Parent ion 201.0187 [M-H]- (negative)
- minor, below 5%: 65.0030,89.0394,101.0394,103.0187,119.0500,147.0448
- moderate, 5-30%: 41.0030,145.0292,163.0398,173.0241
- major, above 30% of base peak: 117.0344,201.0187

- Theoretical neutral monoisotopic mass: 202.0266
- Possible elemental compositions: C6H7ClN4O2 (+1.1 ppm), C5H7N4O3P (+2.0 ppm), C11H6O4 (-3.1 ppm), C6H6F4O3 (+3.3 ppm), C12H7FS (+3.6 ppm); 6 CHNOPSFCl formulas within 5 ppm
- Formula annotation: C11H6O4
- Which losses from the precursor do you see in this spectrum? CO (carbon monoxide) to 173.0241
- Class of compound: Furanocoumarins
- SMILES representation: c1(=O)ccc2c(O)c3ccoc3cc2o1
- Identify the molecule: Bergaptol
- Literature-reported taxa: Hansenia weberbaueriana, Angelica dahurica, Hansenia forbesii, Citrus medica and others
- Instrument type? Orbitrap ID-X, MSn scans merged into one pseudo-MS2
- Energy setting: NCE 20/40/45/60 merged
